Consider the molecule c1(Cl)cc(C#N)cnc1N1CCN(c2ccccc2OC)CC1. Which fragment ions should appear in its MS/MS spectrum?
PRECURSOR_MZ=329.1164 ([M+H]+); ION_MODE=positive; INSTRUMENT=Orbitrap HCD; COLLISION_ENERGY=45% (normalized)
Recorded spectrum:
ions = [(206.048,19,"C10H9ClN3+"),(180.032,100,"C8H7ClN3+"),(150.091,41,"C9H12NO+"),(148.076,4,"C9H10NO+"),(135.068,4),(121.052,22),(120.044,23,"C7H6NO+"),(119.073,8,"C8H9N+"),(118.065,22,"C8H8N+"),(91.054,5,"C7H7+")]
